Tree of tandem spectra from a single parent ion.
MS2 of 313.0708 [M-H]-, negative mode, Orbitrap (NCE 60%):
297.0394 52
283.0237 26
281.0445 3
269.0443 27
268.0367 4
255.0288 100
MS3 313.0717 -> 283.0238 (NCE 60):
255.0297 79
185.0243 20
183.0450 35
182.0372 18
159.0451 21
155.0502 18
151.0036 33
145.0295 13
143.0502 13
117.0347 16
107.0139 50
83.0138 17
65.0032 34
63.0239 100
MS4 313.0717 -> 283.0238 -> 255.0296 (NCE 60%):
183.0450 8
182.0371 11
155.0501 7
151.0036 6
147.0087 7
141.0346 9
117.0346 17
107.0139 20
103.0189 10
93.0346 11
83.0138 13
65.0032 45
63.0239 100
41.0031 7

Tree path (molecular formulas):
C17H13O6- -(C2H6)-> C15H7O6- -(CO)-> C14H7O5-
Chemical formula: C17H14O6
Structural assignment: COc1cc(O)c2c(=O)cc(-c3ccc(O)c(OC)c3)oc2c1
Library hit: Velutin
In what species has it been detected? Lethedon tannensis, Artemisia gmelinii, Vernonanthura nudiflora and 11 more
